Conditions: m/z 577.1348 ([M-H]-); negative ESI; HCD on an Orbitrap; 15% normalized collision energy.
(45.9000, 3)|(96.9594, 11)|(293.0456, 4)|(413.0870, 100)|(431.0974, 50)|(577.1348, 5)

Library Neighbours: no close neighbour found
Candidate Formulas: C30H26O12 (-0.6 ppm), C21H24F5N8O2PS (+3.5 ppm), C27H21ClF2N8O3 (+4.8 ppm); 425 CHNOPSFCl formulas within 5 ppm
Formula: C30H26O12
Fragments: 431.0974 C21H19O10-; 413.0870 C21H17O9-; 293.0456 C17H9O5-
Rdbe: 18
Class: Flavonoids
Np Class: Shikimates and Phenylpropanoids > Flavonoids
Groups: ester; phenol; alcohol; benzene ring
Smiles: O=C(C=Cc1ccc(O)cc1)OC1C(c2c(O)cc(O)c3c(=O)cc(-c4ccc(O)cc4)oc23)OC(CO)C(O)C1O
Name: Vitexin 2''-O-p-coumarate
Main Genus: Trigonella
